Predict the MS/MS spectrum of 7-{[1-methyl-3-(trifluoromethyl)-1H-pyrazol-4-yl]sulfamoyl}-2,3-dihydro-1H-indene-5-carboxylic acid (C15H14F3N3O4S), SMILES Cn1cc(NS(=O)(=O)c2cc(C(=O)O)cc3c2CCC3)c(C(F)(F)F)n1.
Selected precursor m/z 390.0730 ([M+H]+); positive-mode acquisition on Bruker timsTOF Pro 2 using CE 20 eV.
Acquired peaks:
350.061 (100), 370.067 (27), 286.099 (22), 372.064 (21), 330.055 (6), 390.073 (6), 142.042 (6), 306.105 (6), 209.028 (4), 266.093 (3)
